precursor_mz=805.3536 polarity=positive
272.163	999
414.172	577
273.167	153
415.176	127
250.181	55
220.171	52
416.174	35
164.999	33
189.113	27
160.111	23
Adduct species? [2M+Na]+. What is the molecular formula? C21H29NO4S. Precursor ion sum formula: C42H58N2NaO8S2+. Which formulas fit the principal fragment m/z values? 414.172 C21H29NNaO4S+; 272.163 C15H23NNaO2+; 250.181 C15H24NO2+. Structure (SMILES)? O=C(N1CCCC2(CCCC2)C1)C1(S(=O)(=O)c2ccccc2)CCOCC1. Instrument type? Bruker timsTOF Pro 2. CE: 60 eV. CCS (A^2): 274.3.
